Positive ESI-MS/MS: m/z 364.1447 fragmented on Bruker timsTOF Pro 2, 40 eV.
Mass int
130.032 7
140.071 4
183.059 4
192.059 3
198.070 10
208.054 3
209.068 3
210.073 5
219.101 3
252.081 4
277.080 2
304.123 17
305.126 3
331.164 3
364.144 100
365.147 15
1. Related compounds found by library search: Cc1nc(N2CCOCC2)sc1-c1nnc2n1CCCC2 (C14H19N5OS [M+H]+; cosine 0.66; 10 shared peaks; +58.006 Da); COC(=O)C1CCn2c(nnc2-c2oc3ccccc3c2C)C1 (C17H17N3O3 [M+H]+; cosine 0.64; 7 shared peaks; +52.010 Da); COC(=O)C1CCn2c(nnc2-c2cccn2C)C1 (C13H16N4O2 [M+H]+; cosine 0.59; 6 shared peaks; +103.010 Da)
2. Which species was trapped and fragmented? [M+H]+
3. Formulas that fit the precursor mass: C9H27ClN7O2PS (+0.3 ppm), C16H21N5O3S (+2.5 ppm), C9H21F3N7O3P (-5.9 ppm), C11H25ClF2N5O2P (-7.8 ppm); 85 CHNOPSFCl formulas within 10 ppm
4. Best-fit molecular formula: C16H21N5O3S
5. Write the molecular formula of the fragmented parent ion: C16H22N5O3S+
6. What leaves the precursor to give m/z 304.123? C2H4O2
7. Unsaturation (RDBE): 9
8. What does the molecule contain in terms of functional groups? ester; methoxy; morpholine; thiazole
9. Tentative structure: C1Cn2c(nnc2-c2sc(N3CCOCC3)nc2C)CC1C(=O)OC
